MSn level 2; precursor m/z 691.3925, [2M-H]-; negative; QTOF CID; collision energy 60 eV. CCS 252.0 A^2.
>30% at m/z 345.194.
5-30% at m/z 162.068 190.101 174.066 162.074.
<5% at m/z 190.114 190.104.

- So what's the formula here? C18H26N4O3
- Double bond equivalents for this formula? 8
- Putative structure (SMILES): Cc1nc2cc(O)nn2c(C)c1CCC(=O)NC1CC(C)OC(C)C1
- Identity: N-(2,6-dimethyloxan-4-yl)-3-{2-hydroxy-5,7-dimethylpyrazolo[1,5-a]pyrimidin-6-yl}propanamide
